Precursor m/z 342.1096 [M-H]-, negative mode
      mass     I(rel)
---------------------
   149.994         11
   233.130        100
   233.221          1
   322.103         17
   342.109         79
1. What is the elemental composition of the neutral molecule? C15H19F2N3O2S
2. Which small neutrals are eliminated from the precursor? FH (hydrogen fluoride) to 322.103
3. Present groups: amide; alcohol
4. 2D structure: O=C(CC12CC3CC(CC(O)(C3)C1)C2)Nc1nnc(C(F)F)s1
5. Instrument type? Bruker timsTOF Pro 2
6. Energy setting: 40 eV
7. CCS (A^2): 180.0
